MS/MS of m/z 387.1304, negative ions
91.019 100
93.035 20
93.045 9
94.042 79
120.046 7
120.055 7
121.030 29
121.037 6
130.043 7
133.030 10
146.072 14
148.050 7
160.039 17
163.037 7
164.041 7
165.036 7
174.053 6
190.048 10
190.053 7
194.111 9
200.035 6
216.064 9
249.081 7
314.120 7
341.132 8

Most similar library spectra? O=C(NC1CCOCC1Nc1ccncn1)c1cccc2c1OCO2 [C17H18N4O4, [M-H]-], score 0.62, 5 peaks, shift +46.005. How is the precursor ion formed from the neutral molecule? [M+HCOO]-. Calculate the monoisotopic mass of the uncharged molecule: 342.1328. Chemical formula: C17H18N4O4. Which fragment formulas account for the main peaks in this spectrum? 121.030 C7H5O2-, 94.042 C4H4N3-, 91.019 C6H3O-. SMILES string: O=C(NC1CCOCC1Nc1ccncn1)c1ccc2c(c1)OCO2. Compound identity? N-[(3S,4S)-3-[(pyrimidin-4-yl)amino]oxan-4-yl]-1,3-dioxaindane-5-carboxamide. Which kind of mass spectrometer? Bruker timsTOF Pro 2. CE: 60 eV. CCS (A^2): 192.2.
